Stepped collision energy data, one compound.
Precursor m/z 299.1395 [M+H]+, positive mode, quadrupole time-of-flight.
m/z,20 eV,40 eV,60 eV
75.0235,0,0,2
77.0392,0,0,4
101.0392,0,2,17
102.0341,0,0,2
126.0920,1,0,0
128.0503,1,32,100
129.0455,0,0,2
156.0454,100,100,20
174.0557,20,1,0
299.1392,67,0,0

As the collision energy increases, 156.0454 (C10H6NO+) gives way to 128.0503 (C9H6N+) as the dominant ion.
FORMULA: C17H18N2O3
SMILES: c1cnc2c(C(=O)N3CC(C(=O)O)CCC3C)cccc2c1
